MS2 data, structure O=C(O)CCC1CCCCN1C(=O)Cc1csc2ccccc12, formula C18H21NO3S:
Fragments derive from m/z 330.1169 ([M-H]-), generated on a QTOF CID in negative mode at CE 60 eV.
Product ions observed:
mz|Abund|annotation
110.0966|24|C7H12N-
138.0917|23|C8H12NO-
156.1028|100|C8H14NO2-
173.0066|21|C10H5OS-
Collision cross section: 254.3
